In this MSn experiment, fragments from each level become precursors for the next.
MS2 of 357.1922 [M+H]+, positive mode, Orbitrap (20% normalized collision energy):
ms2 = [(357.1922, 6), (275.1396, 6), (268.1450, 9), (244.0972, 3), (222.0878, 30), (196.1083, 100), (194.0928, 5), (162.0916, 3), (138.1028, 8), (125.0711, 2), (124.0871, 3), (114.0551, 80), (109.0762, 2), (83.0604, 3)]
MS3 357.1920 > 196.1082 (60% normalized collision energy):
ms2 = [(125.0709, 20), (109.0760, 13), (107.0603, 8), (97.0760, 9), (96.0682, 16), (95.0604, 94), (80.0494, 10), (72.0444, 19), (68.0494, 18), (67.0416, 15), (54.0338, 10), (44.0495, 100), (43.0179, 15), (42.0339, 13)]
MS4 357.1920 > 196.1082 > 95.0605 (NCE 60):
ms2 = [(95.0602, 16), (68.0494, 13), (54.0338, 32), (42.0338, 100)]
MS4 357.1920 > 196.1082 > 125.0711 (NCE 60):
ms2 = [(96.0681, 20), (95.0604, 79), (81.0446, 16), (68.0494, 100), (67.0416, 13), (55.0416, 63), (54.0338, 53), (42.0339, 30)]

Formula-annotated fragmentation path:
C19H25N4O3+ -(C10H11NO)-> C9H14N3O2+ -(C4H7NO2)-> C5H7N2+
C19H25N4O3+ -(C10H11NO)-> C9H14N3O2+ -(C3H5NO)-> C6H9N2O+
{"formula": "C19H24N4O3", "smiles": "CCc1cc(NC(=O)C2OCC(=O)N(C)C2c2cnn(C)c2)ccc1C"}
